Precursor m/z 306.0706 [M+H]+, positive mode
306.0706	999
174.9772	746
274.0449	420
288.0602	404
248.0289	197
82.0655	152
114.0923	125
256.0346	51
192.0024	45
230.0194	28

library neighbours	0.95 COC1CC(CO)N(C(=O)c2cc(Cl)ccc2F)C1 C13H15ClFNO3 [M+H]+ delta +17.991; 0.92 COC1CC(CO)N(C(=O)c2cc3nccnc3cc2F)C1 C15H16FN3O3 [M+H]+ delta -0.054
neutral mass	305.0630
formula	C13H14ClF2NO3
smiles	C1C(OC)CN(C(=O)c2cc(F)c(Cl)cc2F)C1CO
name	[(2S,4R)-1-(4-chloro-2,5-difluorobenzoyl)-4-methoxypyrrolidin-2-yl]methanol
instrument	Bruker timsTOF Pro 2
collision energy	20 eV
ccs	162.3
